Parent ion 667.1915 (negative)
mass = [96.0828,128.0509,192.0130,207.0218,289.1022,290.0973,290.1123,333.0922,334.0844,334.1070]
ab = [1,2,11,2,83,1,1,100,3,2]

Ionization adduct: [2M-H]-
Write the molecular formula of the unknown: C16H18N2O4S
Precursor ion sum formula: C32H35N4O8S2-
Q: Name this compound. 3-ethyl-1-(quinoline-5-sulfonyl)pyrrolidine-3-carboxylic acid
Enter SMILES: CCC1(C(=O)O)CCN(S(=O)(=O)c2cccc3ncccc23)C1
Instrument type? Bruker timsTOF Pro 2
Which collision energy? stepped 20/40/60 eV
Collision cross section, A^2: 241.4
